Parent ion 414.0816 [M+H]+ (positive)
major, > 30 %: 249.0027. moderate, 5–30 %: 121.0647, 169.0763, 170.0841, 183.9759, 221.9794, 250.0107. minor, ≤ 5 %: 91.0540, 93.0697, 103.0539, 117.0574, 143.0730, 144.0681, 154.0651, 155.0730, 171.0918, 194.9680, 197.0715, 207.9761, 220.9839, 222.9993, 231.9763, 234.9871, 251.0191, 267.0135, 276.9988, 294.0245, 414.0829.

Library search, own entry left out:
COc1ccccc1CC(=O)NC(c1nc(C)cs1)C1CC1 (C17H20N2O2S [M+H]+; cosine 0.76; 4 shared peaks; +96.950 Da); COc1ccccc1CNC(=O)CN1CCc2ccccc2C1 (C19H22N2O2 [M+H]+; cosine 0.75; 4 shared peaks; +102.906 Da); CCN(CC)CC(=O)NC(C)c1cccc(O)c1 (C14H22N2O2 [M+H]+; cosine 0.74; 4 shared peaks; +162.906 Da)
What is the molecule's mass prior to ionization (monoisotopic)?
413.0739
What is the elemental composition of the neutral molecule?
C20H20BrN3O2
Can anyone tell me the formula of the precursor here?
C20H21BrN3O2+
Peak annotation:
250.0107 C11H11BrN2+, 249.0027 C11H10BrN2+, 221.9794 C9H7BrN2+, 207.9761 C9H7BrN+, 183.9759 C7H7BrN+, 170.0841 C11H10N2+, 169.0763 C11H9N2+, 121.0647 C8H9O+
How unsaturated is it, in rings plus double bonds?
12
Elucidated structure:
O=C(NCCc1ccc(O)cc1)C1CCC2=Nc3ccc(Br)cc3CN21
What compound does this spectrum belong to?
(Rac)-NMDAR antagonist 1
MS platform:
Orbitrap ID-X
CE:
NCE 60%
